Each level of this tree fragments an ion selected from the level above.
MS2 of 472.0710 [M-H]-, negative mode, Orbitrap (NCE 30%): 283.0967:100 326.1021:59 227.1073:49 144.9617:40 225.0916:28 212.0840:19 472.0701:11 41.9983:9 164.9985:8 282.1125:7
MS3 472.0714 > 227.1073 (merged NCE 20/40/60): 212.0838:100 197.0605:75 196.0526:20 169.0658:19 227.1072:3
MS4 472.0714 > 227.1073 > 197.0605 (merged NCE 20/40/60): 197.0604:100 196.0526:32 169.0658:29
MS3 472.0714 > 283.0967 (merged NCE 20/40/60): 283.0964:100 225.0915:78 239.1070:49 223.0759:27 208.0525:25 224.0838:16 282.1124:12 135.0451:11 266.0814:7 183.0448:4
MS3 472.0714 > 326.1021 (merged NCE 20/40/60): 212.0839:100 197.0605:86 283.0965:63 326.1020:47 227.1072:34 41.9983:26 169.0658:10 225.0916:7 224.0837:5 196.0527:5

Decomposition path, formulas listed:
C24H20Cl2NO5- -(C9H5Cl2NO3)-> C15H15O2- -(C2H6)-> C13H9O2-
C24H20Cl2NO5- -(C7H5Cl2NO)-> C17H15O4-
C24H20Cl2NO5- -(C6H4Cl2)-> C18H16NO5-
FORMULA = C24H21Cl2NO5
CLASS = Carboxylic acids and derivatives / Amino acids, peptides, and analogues
SMILES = COc1cccc(OC)c1-c1ccc(CC(NC(=O)c2c(Cl)cccc2Cl)C(=O)O)cc1
